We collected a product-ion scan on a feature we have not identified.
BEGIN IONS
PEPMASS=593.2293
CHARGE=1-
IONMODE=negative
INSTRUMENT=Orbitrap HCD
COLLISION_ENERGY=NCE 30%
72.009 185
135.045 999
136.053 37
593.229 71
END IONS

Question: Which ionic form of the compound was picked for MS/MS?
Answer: [M-H]-
Question: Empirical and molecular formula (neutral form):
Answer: C35H34N2O7
Question: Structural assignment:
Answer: Cc1cc(CNC(CO)C(=O)O)c(OCc2cccc(C#N)c2)cc1OCc1cccc(-c2ccc3c(c2)OCCO3)c1C
